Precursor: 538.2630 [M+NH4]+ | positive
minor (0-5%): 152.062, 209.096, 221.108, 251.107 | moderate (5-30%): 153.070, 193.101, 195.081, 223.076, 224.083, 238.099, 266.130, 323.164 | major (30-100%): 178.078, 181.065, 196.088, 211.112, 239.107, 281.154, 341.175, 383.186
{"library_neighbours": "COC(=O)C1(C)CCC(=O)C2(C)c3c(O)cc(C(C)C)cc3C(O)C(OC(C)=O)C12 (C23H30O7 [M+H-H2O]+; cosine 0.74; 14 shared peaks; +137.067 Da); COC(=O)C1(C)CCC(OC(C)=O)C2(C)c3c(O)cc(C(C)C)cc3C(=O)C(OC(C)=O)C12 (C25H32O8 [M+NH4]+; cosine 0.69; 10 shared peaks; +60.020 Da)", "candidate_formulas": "C16H38ClN8O7P (+0.4 ppm), C32H38ClO2P (-1.2 ppm), C24H34ClFN8S (-1.5 ppm), C27H36O10 (-3.2 ppm); 170 CHNOPSFCl formulas within 5 ppm", "formula": "C27H36O10", "fragments": "383.186 C23H27O5+, 341.175 C21H25O4+, 239.107 C16H15O2+, 211.112 C15H15O+, 178.078 C14H10+", "class": "Lipids and lipid-like molecules > Steroids and steroid derivatives > Hydroxysteroids", "smiles": "COC(=O)C1(C)C(OC(C)=O)CC(OC(C)=O)C2(C)c3c(O)cc(C(C)C)cc3C(O)C(OC(C)=O)C12", "instrument": "Orbitrap ID-X, MSn scans merged into one pseudo-MS2", "collision_energy": "NCE 15/20/40/60 merged"}
